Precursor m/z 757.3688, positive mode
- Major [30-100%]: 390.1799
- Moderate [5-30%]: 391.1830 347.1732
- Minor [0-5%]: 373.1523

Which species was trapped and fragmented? [2M+Na]+. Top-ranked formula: C21H25N3O3. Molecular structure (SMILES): CNC1CCN(C(=O)c2cccc(COc3ccccc3C(N)=O)c2)CC1. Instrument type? Bruker timsTOF Pro 2. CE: 20/40/60 eV combined. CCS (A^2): 272.7.
